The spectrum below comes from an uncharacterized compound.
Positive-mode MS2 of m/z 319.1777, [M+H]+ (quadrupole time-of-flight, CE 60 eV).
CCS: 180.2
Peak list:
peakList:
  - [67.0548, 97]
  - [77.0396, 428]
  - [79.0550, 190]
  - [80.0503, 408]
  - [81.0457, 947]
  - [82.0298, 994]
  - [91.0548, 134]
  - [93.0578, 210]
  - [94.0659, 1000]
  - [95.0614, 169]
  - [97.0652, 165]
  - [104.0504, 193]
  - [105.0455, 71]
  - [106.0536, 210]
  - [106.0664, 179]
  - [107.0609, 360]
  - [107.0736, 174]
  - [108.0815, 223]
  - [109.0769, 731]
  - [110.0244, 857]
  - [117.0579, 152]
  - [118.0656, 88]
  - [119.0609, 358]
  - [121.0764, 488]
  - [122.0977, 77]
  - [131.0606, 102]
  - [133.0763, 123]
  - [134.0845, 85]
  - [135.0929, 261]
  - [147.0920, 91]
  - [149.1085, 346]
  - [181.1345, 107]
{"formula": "C16H22N4O3", "name": "N-{[(2R,3S)-2-(1-ethyl-1H-pyrazol-4-yl)oxan-3-yl]methyl}-4-methyl-1,3-oxazole-5-carboxamide", "smiles": "CCn1cc(C2OCCCC2CNC(=O)c2ocnc2C)cn1"}
